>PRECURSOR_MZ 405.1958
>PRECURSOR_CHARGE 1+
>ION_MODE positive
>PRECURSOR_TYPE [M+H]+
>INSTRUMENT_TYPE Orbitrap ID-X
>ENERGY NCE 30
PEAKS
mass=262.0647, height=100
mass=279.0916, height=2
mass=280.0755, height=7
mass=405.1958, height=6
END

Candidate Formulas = C20H28N4O3S (+0.8 ppm), C17H29FN4O4S (-2.1 ppm), C22H29ClF4 (-2.1 ppm), C23H24F4N2 (+2.4 ppm); 59 CHNOPSFCl formulas within 5 ppm
Formula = C20H28N4O3S
Fragments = 262.0647 C12H12N3O2S+
Rdbe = 9
Smiles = Cc1nc(-c2c(C)c(C)nn(C)c2=O)sc1C(=O)NCC(O)C1CCCCC1
